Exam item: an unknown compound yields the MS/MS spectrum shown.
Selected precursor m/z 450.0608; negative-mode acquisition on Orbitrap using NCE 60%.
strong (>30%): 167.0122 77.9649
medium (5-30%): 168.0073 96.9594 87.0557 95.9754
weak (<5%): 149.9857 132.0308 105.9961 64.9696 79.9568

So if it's [M-H]-, the molecule itself is 450.0608 + 1.0073 = 451.0681 Da.
167 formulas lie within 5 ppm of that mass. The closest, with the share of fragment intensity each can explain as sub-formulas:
C16H19F2N3O6S2 -0.6 ppm, 100%
C10H18F5N3O9S -0.7 ppm, 100%
C13H18ClN7O7S +0.8 ppm, 100%
Candidates C13H18ClN7O7S and C16H19F2N3O6S2 explain the spectrum equally; C13H18ClN7O7S is correct (+0.8 ppm, RDBE 8).
Explaining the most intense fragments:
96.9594 HO4S-, loss of C13H16ClN7O3
95.9754 H2NO3S-, loss of C13H15ClN6O4
87.0557 C3H7N2O-, loss of C10H10ClN5O6S
77.9649 NO2S-, loss of C13H17ClN6O5
Likely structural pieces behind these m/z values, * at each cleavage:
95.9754 *NS(=O)(=O)O*
87.0557 *NC(=O)C(C)N
77.9649 *NS(*)(=O)=O
The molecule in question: Ascamycin (C13H18ClN7O7S), SMILES CC(N)C(=O)NS(=O)(=O)OCC1OC(n2cnc3c(N)nc(Cl)nc32)C(O)C1O.
